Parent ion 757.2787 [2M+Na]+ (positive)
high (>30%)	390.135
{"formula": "C19H18FN5O2", "instrument": "Bruker timsTOF Pro 2", "collision_energy": "20 eV", "ccs": "264.5"}
